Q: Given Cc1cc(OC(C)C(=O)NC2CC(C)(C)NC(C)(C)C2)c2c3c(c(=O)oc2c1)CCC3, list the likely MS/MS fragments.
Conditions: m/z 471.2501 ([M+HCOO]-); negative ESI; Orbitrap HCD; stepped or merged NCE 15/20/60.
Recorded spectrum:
#m/z;INTENSITY [%];label
44.9977;42;
215.0707;100;C13H11O3-
353.2225;7;C22H29N2O2-
425.2442;47;C25H33N2O4-
471.2503;5;
